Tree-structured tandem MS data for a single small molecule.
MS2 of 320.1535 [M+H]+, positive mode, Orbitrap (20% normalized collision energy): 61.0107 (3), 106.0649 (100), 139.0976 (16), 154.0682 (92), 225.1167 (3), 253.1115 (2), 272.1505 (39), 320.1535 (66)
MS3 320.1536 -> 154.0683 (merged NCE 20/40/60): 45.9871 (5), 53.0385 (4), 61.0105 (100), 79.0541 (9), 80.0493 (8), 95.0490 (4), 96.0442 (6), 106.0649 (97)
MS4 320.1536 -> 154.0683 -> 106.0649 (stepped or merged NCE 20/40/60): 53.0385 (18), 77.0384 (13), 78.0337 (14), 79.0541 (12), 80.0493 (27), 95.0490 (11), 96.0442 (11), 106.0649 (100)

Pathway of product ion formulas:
C15H22N5OS+ -(C7H10N4O)-> C8H12NS+ -(CH4S)-> C7H8N+
{"formula": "C15H21N5OS", "smiles": "CSCCC(C(=O)Nc1n[nH]c(C2CCC2)n1)n1cccc1"}
